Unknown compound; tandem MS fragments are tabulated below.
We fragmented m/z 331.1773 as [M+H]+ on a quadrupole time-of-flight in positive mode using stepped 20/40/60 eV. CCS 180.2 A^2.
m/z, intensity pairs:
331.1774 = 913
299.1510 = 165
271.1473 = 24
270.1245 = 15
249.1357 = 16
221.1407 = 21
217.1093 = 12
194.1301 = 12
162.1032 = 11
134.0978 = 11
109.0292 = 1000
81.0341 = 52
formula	C17H22N4O3
smiles	COCc1n[nH]c(C2CN(C(=O)c3coc(C)c3)CC2C2CC2)n1
